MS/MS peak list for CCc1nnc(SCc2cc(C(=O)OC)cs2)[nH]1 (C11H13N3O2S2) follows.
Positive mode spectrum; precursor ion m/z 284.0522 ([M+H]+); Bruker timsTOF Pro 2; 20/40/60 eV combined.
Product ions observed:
155.017 999 C7H7O2S+
125.006 368 C6H5OS+
97.011 85 C5H5S+
94.996 62 C5H3S+
68.980 23
